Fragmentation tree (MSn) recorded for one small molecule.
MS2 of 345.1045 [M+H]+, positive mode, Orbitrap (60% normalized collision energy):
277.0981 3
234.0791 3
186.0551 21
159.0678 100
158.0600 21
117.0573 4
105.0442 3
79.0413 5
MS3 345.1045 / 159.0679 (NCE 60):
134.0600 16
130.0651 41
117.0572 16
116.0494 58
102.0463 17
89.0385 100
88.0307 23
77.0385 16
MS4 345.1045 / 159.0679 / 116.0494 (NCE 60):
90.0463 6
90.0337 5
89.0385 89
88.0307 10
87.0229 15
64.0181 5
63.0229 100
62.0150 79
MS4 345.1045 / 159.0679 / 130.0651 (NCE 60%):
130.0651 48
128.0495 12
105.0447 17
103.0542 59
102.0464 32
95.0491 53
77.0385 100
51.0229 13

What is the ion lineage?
C18H15F2N2O3+, minus C8H6F2NO2 gives C10H9NO+, minus C2H3O gives C8H6N+
C18H15F2N2O3+, minus C8H6F2NO2 gives C10H9NO+, minus CHO gives C9H8N+
Formula	C18H14F2N2O3
Smiles	COc1ccc2nccc(C(=O)Nc3cccc(OC(F)F)c3)c2c1
Name	N-[3-(difluoromethoxy)phenyl]-6-methoxyquinoline-4-carboxamide
